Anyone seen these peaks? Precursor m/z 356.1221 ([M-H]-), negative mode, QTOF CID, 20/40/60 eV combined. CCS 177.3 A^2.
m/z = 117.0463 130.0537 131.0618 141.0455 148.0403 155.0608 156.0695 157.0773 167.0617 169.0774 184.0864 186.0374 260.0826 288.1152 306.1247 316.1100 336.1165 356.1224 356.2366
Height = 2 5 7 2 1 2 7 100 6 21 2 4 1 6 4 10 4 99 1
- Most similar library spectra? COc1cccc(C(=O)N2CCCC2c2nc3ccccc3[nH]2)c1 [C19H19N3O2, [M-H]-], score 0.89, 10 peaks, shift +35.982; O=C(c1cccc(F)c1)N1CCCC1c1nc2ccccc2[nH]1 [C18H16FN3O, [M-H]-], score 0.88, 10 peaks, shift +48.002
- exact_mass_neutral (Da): 357.1289
- Candidate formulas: C19H17F2N3O2 (+1.4 ppm), C16H21ClF5N (+3.1 ppm), C11H21F2N5O4S (+3.2 ppm), C25H15N3 (+7.8 ppm); 78 CHNOPSFCl formulas within 10 ppm
- Composition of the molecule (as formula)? C19H17F2N3O2
- Assign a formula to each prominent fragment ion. 316.1100 C19H14N3O2-, 169.0774 C11H9N2-, 157.0773 C10H9N2-, 156.0695 C10H8N2-, 131.0618 C8H7N2-
- RDBE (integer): 12
- Can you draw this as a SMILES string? O=C(c1cccc(OC(F)F)c1)N1CCCC1c1nc2ccccc2[nH]1
